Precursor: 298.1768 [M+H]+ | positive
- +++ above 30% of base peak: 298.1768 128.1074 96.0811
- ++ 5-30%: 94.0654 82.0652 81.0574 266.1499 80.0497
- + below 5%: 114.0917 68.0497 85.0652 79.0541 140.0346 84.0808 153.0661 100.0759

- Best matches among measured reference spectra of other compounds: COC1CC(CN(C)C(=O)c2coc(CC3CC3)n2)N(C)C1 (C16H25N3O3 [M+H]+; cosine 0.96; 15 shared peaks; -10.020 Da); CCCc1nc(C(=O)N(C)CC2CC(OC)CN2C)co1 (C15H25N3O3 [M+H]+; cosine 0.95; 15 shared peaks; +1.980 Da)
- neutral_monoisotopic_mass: 297.1689
- Chemical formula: C14H23N3O4
- Peak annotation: 266.1499 C13H20N3O3+; 128.1074 C7H14NO+; 114.0917 C6H12NO+; 96.0811 C6H10N+; 94.0654 C6H8N+; 82.0652 C5H8N+; 81.0574 C5H7N+; 80.0497 C5H6N+
- Unsaturation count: 5
- Proposed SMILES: COCc1cc(C(=O)N(C)CC2CC(OC)CN2C)no1
- MS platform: Bruker timsTOF Pro 2
- CE: stepped 20/40/60 eV
- CCS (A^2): 168.4
